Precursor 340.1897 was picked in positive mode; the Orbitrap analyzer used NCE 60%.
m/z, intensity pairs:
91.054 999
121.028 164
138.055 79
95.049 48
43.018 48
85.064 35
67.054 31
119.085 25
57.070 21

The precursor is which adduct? [M+H]+. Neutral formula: C21H25NO3. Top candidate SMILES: CCC(NC(=O)c1ccc(OCC2CCCO2)cc1)c1ccccc1.
